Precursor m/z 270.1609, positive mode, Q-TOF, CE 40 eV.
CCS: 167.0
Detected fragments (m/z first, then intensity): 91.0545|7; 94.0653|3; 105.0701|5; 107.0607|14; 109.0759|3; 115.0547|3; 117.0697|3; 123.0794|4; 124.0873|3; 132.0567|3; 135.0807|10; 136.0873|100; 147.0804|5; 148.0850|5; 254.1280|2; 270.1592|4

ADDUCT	[M+H]+
FORMULA	C16H19N3O
SMILES	COc1ccc2c(c1)CN(c1nc(C)cc(C)n1)CC2
